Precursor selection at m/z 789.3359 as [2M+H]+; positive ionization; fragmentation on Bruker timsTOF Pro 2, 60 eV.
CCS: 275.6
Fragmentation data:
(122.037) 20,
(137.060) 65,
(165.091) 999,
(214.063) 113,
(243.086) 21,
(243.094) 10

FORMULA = C21H22N4O4
RDBE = 13
SMILES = O(C)c1ccc(CNC(=O)c2cc(C(N)=O)n(-c3ccccc3)n2)cc1OCC
